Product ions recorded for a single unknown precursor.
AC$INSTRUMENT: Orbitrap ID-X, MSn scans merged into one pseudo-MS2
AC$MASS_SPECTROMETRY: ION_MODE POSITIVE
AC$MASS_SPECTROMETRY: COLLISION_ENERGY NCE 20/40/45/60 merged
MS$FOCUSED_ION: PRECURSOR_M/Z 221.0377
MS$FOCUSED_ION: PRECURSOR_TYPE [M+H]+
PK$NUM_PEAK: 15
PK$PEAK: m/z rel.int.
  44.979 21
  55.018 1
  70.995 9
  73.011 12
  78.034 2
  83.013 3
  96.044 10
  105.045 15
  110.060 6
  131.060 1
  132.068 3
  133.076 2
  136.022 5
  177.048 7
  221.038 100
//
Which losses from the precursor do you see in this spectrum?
CO2 (carbon dioxide) to 177.048
Formula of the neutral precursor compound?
C10H8N2O2S
Identify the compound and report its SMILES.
Cc1nc(-c2ccccn2)sc1C(=O)O
